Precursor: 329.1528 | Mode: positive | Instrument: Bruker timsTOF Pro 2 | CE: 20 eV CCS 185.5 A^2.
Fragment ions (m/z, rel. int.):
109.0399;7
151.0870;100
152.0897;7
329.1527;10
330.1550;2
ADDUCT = [M+H]+
CANDIDATE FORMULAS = C10H25ClN6O2S (+2.1 ppm), C16H17FN6O (+2.2 ppm), C17H26Cl2N2 (-5.4 ppm); 50 CHNOPSFCl formulas within 10 ppm
FORMULA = C16H17FN6O
GROUPS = amide, benzene ring, pyrazole, aryl fluoride
SMILES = Cc1cc(C(=O)Nc2ccc(F)c(-c3nc[nH]n3)c2)nn1C(C)C
